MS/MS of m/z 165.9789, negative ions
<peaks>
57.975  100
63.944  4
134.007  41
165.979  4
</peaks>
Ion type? [M-H]-
Candidate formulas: C7H5NS2 (-1.0 ppm)
Proposed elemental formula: C7H5NS2
Can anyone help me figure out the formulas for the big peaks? 134.007 C7H4NS-
Mass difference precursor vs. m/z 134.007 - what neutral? S
Superclass/class: Benzothiazoles
Which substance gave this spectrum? 2-mercaptobenzothiazole
Any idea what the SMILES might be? Sc1nc2ccccc2s1
Instrument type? Orbitrap ID-X
Energy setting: NCE 60%
